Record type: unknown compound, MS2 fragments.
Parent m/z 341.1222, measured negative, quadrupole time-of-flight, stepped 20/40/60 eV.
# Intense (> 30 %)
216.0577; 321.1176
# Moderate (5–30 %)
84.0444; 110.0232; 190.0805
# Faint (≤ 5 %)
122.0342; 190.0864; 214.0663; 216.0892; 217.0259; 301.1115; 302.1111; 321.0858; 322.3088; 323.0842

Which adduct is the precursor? [M-H]-. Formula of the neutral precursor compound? C15H17F3N4O2. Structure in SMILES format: Cc1cc(NC(=O)N(CCO)CC(F)F)nn1-c1cccc(F)c1.
